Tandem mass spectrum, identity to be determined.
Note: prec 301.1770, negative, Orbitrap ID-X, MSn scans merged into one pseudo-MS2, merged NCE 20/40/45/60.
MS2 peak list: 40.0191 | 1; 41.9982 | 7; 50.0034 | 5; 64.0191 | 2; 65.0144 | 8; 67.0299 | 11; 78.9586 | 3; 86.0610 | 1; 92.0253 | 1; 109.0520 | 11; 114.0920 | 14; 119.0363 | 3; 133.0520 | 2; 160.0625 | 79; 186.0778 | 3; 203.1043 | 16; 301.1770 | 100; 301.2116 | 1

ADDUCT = [M-H]-
FORMULA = C15H22N6O
GROUPS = amide; pyrazole
SMILES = CCC(CC)C(=O)NCCNc1ccc(-n2cccn2)nn1
